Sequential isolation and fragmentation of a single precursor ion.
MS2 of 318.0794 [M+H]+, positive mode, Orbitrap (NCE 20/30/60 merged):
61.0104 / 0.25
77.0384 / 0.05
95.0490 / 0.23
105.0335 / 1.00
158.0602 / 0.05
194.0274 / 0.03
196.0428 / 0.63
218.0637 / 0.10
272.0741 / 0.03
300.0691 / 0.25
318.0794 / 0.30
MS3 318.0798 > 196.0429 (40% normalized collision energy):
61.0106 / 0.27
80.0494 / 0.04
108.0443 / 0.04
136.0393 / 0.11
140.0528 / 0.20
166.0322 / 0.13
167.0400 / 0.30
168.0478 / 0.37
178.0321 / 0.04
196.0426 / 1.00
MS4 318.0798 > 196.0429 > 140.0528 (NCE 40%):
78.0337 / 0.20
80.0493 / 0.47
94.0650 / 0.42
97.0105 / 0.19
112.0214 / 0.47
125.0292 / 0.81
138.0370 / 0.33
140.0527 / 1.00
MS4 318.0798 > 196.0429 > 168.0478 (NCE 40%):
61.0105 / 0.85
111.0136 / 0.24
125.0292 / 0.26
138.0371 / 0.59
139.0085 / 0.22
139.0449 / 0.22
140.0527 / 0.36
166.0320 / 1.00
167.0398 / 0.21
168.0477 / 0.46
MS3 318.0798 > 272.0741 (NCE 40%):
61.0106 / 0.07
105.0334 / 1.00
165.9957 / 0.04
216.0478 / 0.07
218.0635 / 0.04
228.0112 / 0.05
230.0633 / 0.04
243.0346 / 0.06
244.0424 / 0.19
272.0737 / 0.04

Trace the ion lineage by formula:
C16H16NO4S+ -(C7H6O2)-> C9H10NO2S+ -(C2O2)-> C7H10NS+
C16H16NO4S+ -(C7H6O2)-> C9H10NO2S+ -(CO)-> C8H10NOS+
C16H16NO4S+ -(CH2O2)-> C15H14NO2S+
{"formula": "C16H15NO4S", "smiles": "O=C(O)CC1CC(C(=O)c2ccccc2)=C2SCCN2C1=O"}
